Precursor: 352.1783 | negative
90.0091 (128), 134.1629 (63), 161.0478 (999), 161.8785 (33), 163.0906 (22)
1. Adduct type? [M-H]-
2. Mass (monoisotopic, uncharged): 353.1852
3. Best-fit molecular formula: C19H23N5O2
4. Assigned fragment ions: 161.0478 C7H5N4O-; 90.0091 C4N3-
5. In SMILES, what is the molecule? Cc1cccc(C(CNc2ncnc3onc(C)c23)N2CCOCC2)c1
6. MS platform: Bruker timsTOF Pro 2
7. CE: 60 eV
8. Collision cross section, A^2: 195.4
